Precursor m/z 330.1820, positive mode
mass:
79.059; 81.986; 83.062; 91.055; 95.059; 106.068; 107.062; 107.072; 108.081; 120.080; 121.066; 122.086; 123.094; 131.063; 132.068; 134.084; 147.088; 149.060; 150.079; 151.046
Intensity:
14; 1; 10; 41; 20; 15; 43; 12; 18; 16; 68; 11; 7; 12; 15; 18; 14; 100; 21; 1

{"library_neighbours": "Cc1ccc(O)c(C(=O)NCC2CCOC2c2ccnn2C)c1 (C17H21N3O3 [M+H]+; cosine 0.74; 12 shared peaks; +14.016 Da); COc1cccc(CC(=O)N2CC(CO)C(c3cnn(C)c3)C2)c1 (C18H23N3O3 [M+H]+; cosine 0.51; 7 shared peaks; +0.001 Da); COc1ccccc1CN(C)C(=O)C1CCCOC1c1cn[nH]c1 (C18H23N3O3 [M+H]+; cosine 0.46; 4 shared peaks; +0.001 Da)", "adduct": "[M+H]+", "neutral_mass": "329.1739", "candidate_formulas": "C12H29Cl2N5O (-0.6 ppm), C18H23N3O3 (+2.4 ppm), C18H23F4N (-5.9 ppm), C15H24F5NO (-9.4 ppm), C11H28N3O6P (+9.6 ppm); 36 CHNOPSFCl formulas within 10 ppm", "formula": "C18H23N3O3", "groups": "amide, methoxy, benzene ring, pyrazole", "name": "rac-4-methoxy-2-methyl-N-{[(2R,3S)-2-(1-methyl-1H-pyrazol-4-yl)oxolan-3-yl]methyl}benzamide", "smiles": "COc1ccc(C(=O)NCC2CCOC2c2cnn(C)c2)c(C)c1", "instrument": "Bruker timsTOF Pro 2", "collision_energy": "60 eV", "ccs": "186.4"}
